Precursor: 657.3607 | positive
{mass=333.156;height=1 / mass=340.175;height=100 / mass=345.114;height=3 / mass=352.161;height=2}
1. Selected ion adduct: [2M+Na]+
2. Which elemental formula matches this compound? C16H23N5O2
3. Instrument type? Bruker timsTOF Pro 2
4. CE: 20 eV
5. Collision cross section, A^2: 247.4
